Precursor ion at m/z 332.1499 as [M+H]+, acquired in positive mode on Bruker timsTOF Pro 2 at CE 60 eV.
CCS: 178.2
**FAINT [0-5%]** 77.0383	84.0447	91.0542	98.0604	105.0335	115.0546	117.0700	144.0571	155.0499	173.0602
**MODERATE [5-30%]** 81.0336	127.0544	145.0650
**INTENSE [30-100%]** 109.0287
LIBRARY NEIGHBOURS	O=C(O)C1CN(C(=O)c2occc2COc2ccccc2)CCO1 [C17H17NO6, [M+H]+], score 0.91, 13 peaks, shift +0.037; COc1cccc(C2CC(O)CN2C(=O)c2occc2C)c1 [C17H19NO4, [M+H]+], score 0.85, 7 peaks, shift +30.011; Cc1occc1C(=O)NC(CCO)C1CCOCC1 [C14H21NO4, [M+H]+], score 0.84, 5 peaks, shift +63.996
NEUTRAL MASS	331.1420
CANDIDATE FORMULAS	C12H27Cl2N3O3 (-1.0 ppm), C18H21NO5 (+2.0 ppm), C17H22N3O2P (-7.1 ppm); 44 CHNOPSFCl formulas within 10 ppm
FORMULA	C18H21NO5
FRAGMENTS	127.0544 C10H7+, 109.0287 C6H5O2+, 81.0336 C5H5O+
GROUPS	amide; methoxy; benzene ring; morpholine; furan
SMILES	C(OC)C1CN(C(=O)c2occc2COc2ccccc2)CCO1
